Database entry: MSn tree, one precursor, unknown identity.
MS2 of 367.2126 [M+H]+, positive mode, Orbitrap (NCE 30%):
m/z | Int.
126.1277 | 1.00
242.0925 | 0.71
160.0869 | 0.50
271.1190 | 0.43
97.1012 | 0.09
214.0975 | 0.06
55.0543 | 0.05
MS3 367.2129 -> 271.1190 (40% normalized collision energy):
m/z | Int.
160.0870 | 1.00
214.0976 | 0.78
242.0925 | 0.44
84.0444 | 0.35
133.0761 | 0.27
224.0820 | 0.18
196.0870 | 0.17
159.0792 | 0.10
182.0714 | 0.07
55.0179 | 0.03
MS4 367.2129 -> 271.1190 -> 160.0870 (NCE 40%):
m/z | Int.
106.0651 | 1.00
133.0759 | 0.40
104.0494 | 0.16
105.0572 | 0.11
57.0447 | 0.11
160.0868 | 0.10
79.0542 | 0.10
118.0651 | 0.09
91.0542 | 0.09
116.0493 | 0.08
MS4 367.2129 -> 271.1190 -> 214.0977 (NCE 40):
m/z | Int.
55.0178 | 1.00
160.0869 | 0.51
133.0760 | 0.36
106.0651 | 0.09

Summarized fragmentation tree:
C21H27N4O2+ -(C7H12)-> C14H15N4O2+ -(C5H5NO2)-> C9H10N3+
C21H27N4O2+ -(C7H12)-> C14H15N4O2+ -(C2H3NO)-> C12H12N3O+
- Formula: C21H26N4O2
- Compound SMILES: CC1CCC(N2CC(C(=O)Nc3cn[nH]c3-c3ccccc3)CC2=O)CC1
